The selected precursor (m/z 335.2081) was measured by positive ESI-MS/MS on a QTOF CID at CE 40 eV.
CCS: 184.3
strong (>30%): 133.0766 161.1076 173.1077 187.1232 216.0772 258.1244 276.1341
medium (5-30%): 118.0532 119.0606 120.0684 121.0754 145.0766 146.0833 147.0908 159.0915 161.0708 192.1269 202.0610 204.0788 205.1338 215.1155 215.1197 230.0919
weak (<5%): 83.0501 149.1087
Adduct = [M+H]+
Formula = C17H26N4O3
Rdbe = 7
Name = 1-(2-{[2-(4-hydroxypiperidin-1-yl)phenyl]amino}acetyl)-3-propylurea
Smiles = CCCNC(=O)NC(=O)CNc1ccccc1N1CCC(O)CC1
